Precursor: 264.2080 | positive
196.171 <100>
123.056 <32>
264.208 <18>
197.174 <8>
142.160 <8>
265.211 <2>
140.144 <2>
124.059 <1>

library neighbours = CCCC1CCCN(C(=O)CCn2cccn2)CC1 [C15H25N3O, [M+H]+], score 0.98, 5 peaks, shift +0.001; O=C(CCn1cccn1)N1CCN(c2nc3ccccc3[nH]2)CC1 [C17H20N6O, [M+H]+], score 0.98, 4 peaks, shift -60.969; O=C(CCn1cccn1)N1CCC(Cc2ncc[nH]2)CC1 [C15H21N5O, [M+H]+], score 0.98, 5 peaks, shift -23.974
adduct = [M+H]+
formula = C15H25N3O
smiles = CC(C)C1CCCN(C(=O)CCn2cccn2)CC1
instrument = Bruker timsTOF Pro 2
collision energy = stepped 20/40/60 eV
